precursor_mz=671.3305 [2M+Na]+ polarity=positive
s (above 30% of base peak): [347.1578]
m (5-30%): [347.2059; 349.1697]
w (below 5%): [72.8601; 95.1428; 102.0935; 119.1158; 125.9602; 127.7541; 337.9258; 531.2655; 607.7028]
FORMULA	C17H20N6O
FRAGMENTS	347.1578 C17H20N6NaO+
SMILES	COC1CC(CNc2cc(C)nc(C#N)c2)N(c2ccncn2)C1
INSTRUMENT	Bruker timsTOF Pro 2
COLLISION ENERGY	20/40/60 eV combined
CCS	262.5
